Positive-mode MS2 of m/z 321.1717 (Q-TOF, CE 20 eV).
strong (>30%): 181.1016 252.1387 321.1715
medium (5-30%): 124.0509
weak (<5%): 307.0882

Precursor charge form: [M+H]+. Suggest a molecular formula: C19H20N4O. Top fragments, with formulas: 252.1387 C17H18NO+, 181.1016 C14H13+, 124.0509 C5H6N3O+. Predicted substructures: amide, benzene ring. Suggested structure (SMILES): Cc1cccc(-c2cccc(CNC(=O)CCn3cncn3)c2)c1. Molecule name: N-({3'-methyl-[1,1'-biphenyl]-3-yl}methyl)-3-(1H-1,2,4-triazol-1-yl)propanamide.
